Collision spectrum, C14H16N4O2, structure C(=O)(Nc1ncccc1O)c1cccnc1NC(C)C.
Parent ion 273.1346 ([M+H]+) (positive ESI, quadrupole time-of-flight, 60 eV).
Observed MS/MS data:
m/z & Abund & Ion \\
145.0765 & 999 & C9H9N2+ \\
93.0452 & 585 & C5H5N2+ \\
104.0501 & 272 & C7H6N+ \\
111.0559 & 210 & C5H7N2O+ \\
78.0347 & 200 & C5H4N+ \\
121.0403 & 174 & C6H5N2O+ \\
144.0686 & 165 & C9H8N2+ \\
103.0296 & 164 & C6H3N2+ \\
123.0558 & 136 & C6H7N2O+ \\
118.0643 & 117 & C8H8N+ \\
117.0575 & 101 & C8H7N+ \\
91.0548 & 92 &  \\
CCS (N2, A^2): 164.4
